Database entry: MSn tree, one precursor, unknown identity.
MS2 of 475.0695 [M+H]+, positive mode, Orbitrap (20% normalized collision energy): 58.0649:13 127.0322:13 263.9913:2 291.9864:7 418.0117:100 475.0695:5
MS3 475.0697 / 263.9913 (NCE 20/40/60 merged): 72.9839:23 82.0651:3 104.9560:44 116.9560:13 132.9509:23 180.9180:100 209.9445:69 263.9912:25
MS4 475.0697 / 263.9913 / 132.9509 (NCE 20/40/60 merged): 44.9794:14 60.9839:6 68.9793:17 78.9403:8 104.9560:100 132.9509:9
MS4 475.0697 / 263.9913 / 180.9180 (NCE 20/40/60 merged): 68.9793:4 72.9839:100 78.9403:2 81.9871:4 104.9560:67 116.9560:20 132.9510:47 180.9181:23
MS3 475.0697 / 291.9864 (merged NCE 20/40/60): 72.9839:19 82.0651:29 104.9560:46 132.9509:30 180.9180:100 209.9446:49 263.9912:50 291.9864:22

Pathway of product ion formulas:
C18H24ClN4O3S3+, minus C9H13N3OS gives C9H11ClNO2S2+, minus C5H9N gives C4H2ClO2S2+
C18H24ClN4O3S3+, minus C8H13N3S gives C10H11ClNO3S2+
1. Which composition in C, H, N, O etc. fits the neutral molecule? C18H23ClN4O3S3
2. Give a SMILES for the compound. CCN1CCc2nc(NC(=O)C3CCN(S(=O)(=O)c4ccc(Cl)s4)CC3)sc2C1
